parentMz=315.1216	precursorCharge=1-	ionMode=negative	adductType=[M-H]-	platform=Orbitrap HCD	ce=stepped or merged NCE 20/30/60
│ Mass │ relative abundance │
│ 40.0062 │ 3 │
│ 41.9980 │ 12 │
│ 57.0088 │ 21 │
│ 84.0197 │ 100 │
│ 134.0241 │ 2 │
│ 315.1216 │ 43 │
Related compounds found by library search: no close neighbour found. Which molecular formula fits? C14H16N6O3. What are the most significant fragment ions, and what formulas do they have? 84.0197 C2H2N3O-, 41.9980 CNO-. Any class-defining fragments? 41.9980 = cyanate. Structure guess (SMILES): Nc1nonc1C(=O)NN=Cc1ccc(N2CCOCC2)cc1. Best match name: 4-amino-N'-[4-(4-morpholinyl)benzylidene]-1,2,5-oxadiazole-3-carbohydrazide.
